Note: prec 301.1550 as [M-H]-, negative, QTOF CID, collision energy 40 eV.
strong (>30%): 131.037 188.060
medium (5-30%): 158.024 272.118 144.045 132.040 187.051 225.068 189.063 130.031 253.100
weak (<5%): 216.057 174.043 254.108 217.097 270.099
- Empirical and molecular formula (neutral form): C17H22N2O3
- Can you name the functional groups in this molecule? amide, alcohol, benzene ring, indole, pyrrolidine
- SMILES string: CCOc1ccc2cc(C(=O)N3CC(O)C(CC)C3)[nH]c2c1
